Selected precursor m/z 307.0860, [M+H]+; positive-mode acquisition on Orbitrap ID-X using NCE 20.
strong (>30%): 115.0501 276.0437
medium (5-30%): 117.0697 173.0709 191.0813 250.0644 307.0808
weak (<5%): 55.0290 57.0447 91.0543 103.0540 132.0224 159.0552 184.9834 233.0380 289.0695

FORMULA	C13H14N4O3S
GROUPS	amide; urea; thioether; benzene ring
SMILES	CNC(=O)NC(=O)CSc1nnc(Cc2ccccc2)o1
